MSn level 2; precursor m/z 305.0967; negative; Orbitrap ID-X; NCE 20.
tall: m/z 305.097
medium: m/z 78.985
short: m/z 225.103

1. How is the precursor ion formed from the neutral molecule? [M-H]-
2. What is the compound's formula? C15H18N2O3S
3. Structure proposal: CS(=O)(=O)C1CCCN(C(=O)c2ccc3cc[nH]c3c2)C1
